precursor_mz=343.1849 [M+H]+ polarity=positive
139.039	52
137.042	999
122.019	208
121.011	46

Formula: C20H26N2OS
Smiles: CSc1ccc(CN(C)C(C)C(=O)NCc2ccc(C)cc2)cc1
Name: 2-[methyl({[4-(methylsulfanyl)phenyl]methyl})amino]-N-[(4-methylphenyl)methyl]propanamide
Instrument: Bruker timsTOF Pro 2
Collision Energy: stepped 20/40/60 eV
Ccs: 191.8
